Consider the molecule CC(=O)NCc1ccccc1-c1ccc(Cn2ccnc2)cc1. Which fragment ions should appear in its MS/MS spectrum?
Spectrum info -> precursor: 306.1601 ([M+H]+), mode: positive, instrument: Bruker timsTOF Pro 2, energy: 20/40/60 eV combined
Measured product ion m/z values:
177.070 3
178.079 48
179.086 100
196.112 4
238.123 30
306.161 17
